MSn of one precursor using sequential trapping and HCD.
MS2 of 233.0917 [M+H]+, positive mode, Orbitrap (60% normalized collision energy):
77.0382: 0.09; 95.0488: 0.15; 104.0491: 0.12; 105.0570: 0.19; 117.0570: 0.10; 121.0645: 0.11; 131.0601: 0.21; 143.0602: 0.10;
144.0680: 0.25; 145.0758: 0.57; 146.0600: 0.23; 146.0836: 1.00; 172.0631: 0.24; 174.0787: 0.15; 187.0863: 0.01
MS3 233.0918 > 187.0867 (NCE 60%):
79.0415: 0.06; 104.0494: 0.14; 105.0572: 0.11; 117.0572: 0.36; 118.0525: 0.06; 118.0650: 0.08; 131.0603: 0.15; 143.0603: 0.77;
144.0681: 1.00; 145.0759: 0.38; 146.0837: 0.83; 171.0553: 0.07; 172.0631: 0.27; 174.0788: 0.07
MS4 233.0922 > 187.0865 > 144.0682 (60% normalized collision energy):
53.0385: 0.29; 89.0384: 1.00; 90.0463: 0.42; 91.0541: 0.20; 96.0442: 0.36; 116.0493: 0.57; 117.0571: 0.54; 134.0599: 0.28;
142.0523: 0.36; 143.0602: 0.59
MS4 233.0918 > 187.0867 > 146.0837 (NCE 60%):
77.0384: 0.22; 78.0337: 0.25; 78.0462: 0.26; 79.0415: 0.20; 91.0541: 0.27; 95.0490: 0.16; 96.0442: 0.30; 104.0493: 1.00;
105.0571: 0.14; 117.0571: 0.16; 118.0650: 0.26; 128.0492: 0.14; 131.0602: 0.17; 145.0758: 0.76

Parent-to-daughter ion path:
C12H13N2O3+ -(CH2O2)-> C11H11N2O+ -(C2H3O)-> C9H8N2+
C12H13N2O3+ -(CH2O2)-> C11H11N2O+ -(C2HO)-> C9H10N2+
Formula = C12H12N2O3
Smiles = c1cc(-n2nc(C(=O)O)cc2C)ccc1OC
